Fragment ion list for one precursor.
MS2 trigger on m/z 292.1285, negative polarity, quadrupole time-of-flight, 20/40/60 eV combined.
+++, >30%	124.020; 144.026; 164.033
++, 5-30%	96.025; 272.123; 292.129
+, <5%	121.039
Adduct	[M-H]-
Neutral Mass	293.1351
Precursor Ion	C12H17F3N3O2-
Fragments	164.033 C6H5F3NO-; 144.026 C6H4F2NO-; 124.020 C6H3FNO-
Formula	C12H18F3N3O2
Groups	lactam; urea; trifluoromethyl; prenyl
Smiles	CC(C)=CCNC(=O)NC1CC(=O)N(CC(F)(F)F)C1
